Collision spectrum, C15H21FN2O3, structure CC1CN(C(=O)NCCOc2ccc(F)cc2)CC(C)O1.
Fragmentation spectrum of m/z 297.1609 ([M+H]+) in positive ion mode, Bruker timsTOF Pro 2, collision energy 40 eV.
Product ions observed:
70.0651 4 C4H8N+
81.0701 4 C6H9+
84.0444 86 C4H6NO+
96.0811 4 C6H10N+
98.0968 100 C6H12N+
109.0452 6 C7H6F+
114.0917 7 C6H12NO+
116.1072 34 C6H14NO+
127.0872 19 C6H11N2O+
137.0399 4 C8H6FO+
142.0864 31 C7H12NO2+
185.1291 33 C9H17N2O2+
CCS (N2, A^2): 173.8
